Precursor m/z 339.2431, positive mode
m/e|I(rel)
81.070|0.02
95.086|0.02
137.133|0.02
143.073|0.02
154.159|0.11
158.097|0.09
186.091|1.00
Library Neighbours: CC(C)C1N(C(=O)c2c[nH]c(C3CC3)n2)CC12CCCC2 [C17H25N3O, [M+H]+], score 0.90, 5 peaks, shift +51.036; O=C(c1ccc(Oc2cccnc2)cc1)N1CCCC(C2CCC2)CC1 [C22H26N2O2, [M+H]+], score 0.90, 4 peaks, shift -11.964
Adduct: [M+H]+
Candidate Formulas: C22H30N2O (0.0 ppm), C12H28F2N8O (+1.2 ppm), C19H31FN2O2 (-3.3 ppm), C17H30F4N2 (+3.9 ppm); 8 CHNOPSFCl formulas within 5 ppm
Formula: C22H30N2O
Smiles: Cc1[nH]c2c(C)cccc2c(=O)c1CN1CC2(C)CC1CC(C)(C)C2
Instrument: Orbitrap ID-X
Collision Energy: NCE 60
